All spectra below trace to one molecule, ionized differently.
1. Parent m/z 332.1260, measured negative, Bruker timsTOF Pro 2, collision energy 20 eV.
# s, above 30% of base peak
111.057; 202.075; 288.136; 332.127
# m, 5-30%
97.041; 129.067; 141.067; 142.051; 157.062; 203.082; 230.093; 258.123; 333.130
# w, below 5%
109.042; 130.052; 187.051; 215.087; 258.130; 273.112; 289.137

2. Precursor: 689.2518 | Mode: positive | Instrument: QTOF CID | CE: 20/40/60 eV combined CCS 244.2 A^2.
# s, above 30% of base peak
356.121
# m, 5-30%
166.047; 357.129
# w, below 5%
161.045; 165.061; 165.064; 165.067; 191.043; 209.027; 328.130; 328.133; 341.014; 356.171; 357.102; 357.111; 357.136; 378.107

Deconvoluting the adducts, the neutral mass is 333.1333 from 332.1260 as [M-H]-; 333.1313 from 689.2518 as [2M+Na]+.
Formula: C16H19N3O5
Fragments: from the [2M+Na]+ precursor, 356.121 C16H19N3NaO5+, 166.047 C6H9NNaO3+
Smiles: COc1cc(-c2noc(CN3CCOCC3C(=O)O)n2)ccc1C
Name: 4-{[3-(3-methoxy-4-methylphenyl)-1,2,4-oxadiazol-5-yl]methyl}morpholine-3-carboxylic acid
